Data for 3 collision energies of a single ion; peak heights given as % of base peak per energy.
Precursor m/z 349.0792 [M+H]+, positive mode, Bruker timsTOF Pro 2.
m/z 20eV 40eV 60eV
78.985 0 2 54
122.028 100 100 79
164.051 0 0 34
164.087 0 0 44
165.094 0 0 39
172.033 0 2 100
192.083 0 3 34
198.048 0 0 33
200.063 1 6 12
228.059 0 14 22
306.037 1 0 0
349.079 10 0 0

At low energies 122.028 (C3H8NO2S+) dominates the spectrum; 172.033 (C8H8ClFN+) does so at high energies.
FRAGMENTS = 228.059 C11H12ClFNO+; 200.063 C10H12ClFN+; 198.048 C10H10ClFN+; 192.083 C11H11FNO+; 172.033 C8H8ClFN+; 164.087 C10H11FN+; 164.051 C9H7FNO+; 122.028 C3H8NO2S+
FORMULA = C14H18ClFN2O3S
SMILES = Cc1c(F)cc(Cl)c2c1CCCN2C(=O)CN(C)S(C)(=O)=O
